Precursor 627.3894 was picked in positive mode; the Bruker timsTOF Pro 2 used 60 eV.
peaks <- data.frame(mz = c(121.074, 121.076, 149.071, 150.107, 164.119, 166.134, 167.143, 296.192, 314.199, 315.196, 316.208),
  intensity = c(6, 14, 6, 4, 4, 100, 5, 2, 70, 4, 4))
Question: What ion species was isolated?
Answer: [2M+H]+
Question: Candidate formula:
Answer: C17H23N5O
Question: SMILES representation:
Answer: O=C(C1CCc2[nH]ncc2C1)N1CCC(Cc2ncc[nH]2)CC1
Question: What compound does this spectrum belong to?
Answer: 5-{4-[(1H-imidazol-2-yl)methyl]piperidine-1-carbonyl}-4,5,6,7-tetrahydro-1H-indazole
